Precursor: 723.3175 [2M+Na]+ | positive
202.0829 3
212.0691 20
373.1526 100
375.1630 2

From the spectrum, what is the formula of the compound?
C21H22N2O3
Can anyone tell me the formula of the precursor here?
C42H44N4NaO6+
Major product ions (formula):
373.1526 C21H22N2NaO3+, 212.0691 C11H11NNaO2+
Annotated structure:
Cc1ccccc1CN(CC(=O)O)C(=O)Cc1c[nH]c2cccc(C)c12
MS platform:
Bruker timsTOF Pro 2
Collision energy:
stepped 20/40/60 eV
Collision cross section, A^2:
259.8
